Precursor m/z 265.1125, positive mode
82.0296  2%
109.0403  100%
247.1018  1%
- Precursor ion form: [M+H]+
- Neutral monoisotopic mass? 264.1045
- Candidate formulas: C12H16N4OS (+2.8 ppm), C9H14F6N2 (-3.4 ppm), C17H13FN2 (-4.0 ppm); 21 CHNOPSFCl formulas within 10 ppm
- Candidate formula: C12H16N4OS
- Main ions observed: 109.0403 C5H5N2O+
- rdbe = 7
- Assigned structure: Cn1cc(C(=O)Nc2nc(C(C)(C)C)cs2)cn1
- What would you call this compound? N-(4-tert-butyl-1,3-thiazol-2-yl)-1-methyl-1H-pyrazole-4-carboxamide
- Instrument: Bruker timsTOF Pro 2
- Which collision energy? 40 eV
- CCS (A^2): 162.8
